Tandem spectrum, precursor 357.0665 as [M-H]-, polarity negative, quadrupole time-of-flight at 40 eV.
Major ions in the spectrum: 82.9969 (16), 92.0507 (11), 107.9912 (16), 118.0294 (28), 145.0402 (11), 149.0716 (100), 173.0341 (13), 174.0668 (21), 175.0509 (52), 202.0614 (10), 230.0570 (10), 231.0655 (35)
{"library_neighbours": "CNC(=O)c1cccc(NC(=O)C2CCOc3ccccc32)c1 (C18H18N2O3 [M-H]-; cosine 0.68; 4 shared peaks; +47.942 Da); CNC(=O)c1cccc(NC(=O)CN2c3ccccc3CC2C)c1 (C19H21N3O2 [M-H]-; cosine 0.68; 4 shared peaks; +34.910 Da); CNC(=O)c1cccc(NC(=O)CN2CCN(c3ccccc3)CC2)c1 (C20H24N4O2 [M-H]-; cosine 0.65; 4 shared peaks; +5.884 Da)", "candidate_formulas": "C10H13F3N4O7 (+0.4 ppm), C16H14N4O4S (+0.6 ppm), C15H17F2N2O2PS (+6.0 ppm); 132 CHNOPSFCl formulas within 10 ppm", "formula": "C16H14N4O4S", "precursor_ion": "C16H13N4O4S-", "name": "N-methyl-3-{2-[2-oxo-5-(thiophen-2-yl)-2,3-dihydro-1,3,4-oxadiazol-3-yl]acetamido}benzamide", "smiles": "CNC(=O)c1cccc(NC(=O)Cn2nc(-c3cccs3)oc2=O)c1"}
